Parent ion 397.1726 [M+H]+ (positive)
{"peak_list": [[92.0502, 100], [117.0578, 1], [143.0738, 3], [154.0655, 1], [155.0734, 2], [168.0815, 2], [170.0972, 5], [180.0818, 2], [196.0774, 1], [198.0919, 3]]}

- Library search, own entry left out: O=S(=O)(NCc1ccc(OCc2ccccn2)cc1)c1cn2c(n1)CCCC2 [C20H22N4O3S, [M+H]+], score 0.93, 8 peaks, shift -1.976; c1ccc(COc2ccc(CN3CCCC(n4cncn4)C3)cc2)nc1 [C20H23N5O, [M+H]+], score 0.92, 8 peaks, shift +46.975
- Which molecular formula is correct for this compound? C23H22F2N2O2
- Elucidated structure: Fc1ccc(C2CN(Cc3ccc(OCc4ccncc4)cc3)CCO2)c(F)c1
- Which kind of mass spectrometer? Bruker timsTOF Pro 2
- Collision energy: 60 eV
- Collision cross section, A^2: 199.1
